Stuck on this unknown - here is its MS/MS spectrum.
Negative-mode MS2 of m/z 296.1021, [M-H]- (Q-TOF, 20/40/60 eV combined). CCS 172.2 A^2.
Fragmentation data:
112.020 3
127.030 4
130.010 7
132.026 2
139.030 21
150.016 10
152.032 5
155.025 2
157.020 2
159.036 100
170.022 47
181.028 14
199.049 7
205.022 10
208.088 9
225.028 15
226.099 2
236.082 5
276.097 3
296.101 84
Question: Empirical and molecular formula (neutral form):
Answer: C14H14F3N3O
Question: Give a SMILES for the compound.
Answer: N#Cc1cc(NCC(=O)NCC2CC2)ccc1C(F)(F)F
